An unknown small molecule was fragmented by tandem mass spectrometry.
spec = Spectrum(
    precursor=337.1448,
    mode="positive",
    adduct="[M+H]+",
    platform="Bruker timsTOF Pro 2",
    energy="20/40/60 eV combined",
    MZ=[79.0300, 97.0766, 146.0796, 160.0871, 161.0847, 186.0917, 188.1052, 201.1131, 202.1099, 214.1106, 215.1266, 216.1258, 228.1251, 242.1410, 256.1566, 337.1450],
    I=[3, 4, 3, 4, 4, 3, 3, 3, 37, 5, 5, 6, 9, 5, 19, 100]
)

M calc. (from [M+H]+): 337.1448 - 1.0073 = 336.1375 Da
Candidates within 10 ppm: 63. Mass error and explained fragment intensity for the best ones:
C11H21FN6O3S -1.4 ppm, 96%
C14H20N6O2S +2.0 ppm, 100%
C12H25N4O3PS -2.9 ppm, 91%
C12H22FN4O4P +3.7 ppm, 94%
C11H18F2N6O4 +5.2 ppm, 96%
Taking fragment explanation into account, C14H20N6O2S ranks highest (+2.0 ppm; RDBE 8).
So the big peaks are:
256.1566 C14H18N5+, loss of H3NO2S
242.1410 C13H16N5+, loss of CH5NO2S
228.1251 C12H14N5+, loss of C2H7NO2S
216.1258 C11H14N5+, loss of C3H7NO2S
202.1099 C10H12N5+, loss of C4H9NO2S
Bond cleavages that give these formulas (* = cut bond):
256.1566 *C1CCN(c2ccc(-n3nc(C)cc3C)nn2)CC1
So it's C1CC(S(N)(=O)=O)CCN1c1ccc(-n2nc(C)cc2C)nn1, which fits C14H20N6O2S.
